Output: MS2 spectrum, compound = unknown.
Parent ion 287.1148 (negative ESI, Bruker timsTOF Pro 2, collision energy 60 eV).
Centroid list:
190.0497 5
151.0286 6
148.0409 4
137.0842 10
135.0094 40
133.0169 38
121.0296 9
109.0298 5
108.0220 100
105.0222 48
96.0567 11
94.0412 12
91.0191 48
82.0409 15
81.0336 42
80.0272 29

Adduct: [M-H]-
Formula: C14H16N4O3
Smiles: COc1ccc(C(=O)NC2CCc3ncnn3C2)c(O)c1
